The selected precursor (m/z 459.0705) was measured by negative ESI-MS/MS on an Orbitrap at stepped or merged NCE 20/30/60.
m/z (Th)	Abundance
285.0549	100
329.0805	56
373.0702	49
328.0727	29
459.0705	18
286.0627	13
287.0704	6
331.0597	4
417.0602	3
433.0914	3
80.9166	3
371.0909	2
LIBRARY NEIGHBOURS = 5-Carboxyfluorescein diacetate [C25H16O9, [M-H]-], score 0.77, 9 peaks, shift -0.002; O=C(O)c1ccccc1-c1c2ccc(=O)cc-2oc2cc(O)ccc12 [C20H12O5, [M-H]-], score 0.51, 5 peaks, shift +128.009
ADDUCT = [M-H]-
FORMULA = C25H16O9
PRECURSOR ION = C25H15O9-
FRAGMENTS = 417.0602 C23H13O8-, 373.0702 C22H13O6-, 331.0597 C20H11O5-, 329.0805 C21H13O4-, 328.0727 C21H12O4-
NEUTRAL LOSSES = C2H2O (ketene) to 417.0602
CLASS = Benzopyrans / 1-benzopyrans
NAME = 6-Carboxyfluorescein diacetate
SMILES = CC(=O)Oc1ccc2c(c1)Oc1cc(OC(C)=O)ccc1C21OC(=O)c2ccc(C(=O)O)cc21
